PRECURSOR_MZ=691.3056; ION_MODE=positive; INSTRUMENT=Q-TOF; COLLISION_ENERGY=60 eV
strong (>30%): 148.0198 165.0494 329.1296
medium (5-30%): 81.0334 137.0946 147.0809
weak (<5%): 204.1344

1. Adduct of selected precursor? [2M+H]+
2. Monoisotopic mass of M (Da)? 345.1489
3. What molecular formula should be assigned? C18H20FN3O3
4. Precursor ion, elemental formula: C36H41F2N6O6+
5. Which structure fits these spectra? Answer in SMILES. N#Cc1c(F)cccc1C(=O)N1CCC(C2OCCC2C(N)=O)CC1
